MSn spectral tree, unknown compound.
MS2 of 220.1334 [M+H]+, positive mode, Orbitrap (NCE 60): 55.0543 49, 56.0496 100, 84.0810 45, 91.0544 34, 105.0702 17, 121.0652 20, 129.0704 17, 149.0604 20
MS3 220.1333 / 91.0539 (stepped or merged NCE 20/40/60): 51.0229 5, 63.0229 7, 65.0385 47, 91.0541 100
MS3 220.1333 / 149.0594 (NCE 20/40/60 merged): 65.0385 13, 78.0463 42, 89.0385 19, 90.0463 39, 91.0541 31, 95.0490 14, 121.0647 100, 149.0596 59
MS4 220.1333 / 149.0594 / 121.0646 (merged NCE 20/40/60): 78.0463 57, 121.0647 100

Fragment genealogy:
C13H18NO2+, minus C6H11NO2 gives C7H7+
C13H18NO2+, minus C4H9N gives C9H9O2+, minus CO gives C8H9O+
Q: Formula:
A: C13H17NO2
Q: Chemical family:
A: Organoheterocyclic compounds / Piperidines
Q: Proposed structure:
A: COC(=O)c1ccc(C2CCNCC2)cc1
